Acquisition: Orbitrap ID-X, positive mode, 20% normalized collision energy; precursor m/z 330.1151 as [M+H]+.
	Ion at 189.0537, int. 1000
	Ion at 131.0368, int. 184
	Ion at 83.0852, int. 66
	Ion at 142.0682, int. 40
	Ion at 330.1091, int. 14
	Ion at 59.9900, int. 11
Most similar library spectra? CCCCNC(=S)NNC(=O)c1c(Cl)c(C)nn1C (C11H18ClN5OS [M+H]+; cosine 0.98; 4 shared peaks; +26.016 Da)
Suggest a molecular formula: C13H20ClN5OS
Write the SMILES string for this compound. Cc1nn(C)c(C(=O)NNC(=S)NC2CCCCC2)c1Cl
